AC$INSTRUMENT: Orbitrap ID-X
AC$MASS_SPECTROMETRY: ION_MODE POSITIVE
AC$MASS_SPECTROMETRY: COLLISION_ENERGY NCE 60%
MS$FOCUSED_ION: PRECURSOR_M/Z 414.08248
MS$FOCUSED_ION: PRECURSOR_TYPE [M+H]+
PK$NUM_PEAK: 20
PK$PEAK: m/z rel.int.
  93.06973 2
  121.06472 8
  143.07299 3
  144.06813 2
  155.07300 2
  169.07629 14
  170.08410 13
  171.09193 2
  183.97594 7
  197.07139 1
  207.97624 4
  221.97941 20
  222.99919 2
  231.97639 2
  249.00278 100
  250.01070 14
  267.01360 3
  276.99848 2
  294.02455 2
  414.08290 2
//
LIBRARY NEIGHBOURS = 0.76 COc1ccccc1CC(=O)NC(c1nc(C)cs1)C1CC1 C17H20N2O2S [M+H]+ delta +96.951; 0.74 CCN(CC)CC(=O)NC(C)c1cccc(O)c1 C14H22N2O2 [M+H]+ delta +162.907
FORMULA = C20H20BrN3O2
FRAGMENTS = 250.01070 C11H11BrN2+, 249.00278 C11H10BrN2+, 221.97941 C9H7BrN2+
SMILES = O=C(NCCc1ccc(O)cc1)C1CCC2=Nc3ccc(Br)cc3CN21
NAME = (Rac)-NMDAR antagonist 1
